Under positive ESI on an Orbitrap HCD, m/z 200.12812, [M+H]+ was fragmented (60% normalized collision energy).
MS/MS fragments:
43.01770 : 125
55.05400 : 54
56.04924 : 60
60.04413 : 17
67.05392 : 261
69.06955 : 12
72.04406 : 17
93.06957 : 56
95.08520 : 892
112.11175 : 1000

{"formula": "C10H17NO3", "class": "Organic acids and derivatives > Carboxylic acids and derivatives", "smiles": "CC(=O)NC1(C(=O)O)CCC(C)CC1"}
